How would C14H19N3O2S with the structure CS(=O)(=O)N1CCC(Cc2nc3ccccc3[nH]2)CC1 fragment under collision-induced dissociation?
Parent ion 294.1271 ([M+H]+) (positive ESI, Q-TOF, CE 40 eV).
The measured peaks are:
major (above 30% of base peak): 132.069 [C8H8N2+]; 159.092 [C10H11N2+]; 294.128 [C14H20N3O2S+]
moderate (5-30%): 119.061 [C7H7N2+]; 145.077 [C9H9N2+]; 169.077 [C11H9N2+]; 171.092 [C11H11N2+]; 172.099 [C11H12N2+]
